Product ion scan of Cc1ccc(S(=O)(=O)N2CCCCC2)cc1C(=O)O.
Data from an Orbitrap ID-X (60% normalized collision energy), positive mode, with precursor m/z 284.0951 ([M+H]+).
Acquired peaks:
Large (> 30 %) | 84.0804
Medium (5–30 %) | 56.0492 / 70.0648 / 79.0539 / 85.0882 / 95.0489 / 135.0439
